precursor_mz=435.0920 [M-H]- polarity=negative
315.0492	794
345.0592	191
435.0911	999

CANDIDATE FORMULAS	C18H22F2O8S (-2.5 ppm), C20H20O11 (-2.9 ppm), C10H20ClF6N6O2P (+3.4 ppm), C12H22ClFN4O10 (-3.6 ppm); 149 CHNOPSFCl formulas within 5 ppm
FORMULA	C20H20O11
FRAGMENTS	345.0592 C17H13O8-, 315.0492 C16H11O7-
SMILES	COc1c(O)ccc2c(=O)c3c(O)c(C4OC(CO)C(O)C(O)C4O)c(O)cc3oc12
NAME	Irisxanthone
INSTRUMENT	Orbitrap ID-X
COLLISION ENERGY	NCE 20%
